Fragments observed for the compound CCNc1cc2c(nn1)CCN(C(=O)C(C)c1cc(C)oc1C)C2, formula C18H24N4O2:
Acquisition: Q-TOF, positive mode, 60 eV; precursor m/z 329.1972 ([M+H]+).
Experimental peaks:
**STRONG [30-100%]** 177.1138	123.0813	148.0740	147.0674	149.0823	176.1061	134.0721	162.1033
**MEDIUM [5-30%]** 122.0715	151.1111	150.1033	205.1073	95.0857	80.0493	119.0604	77.0395
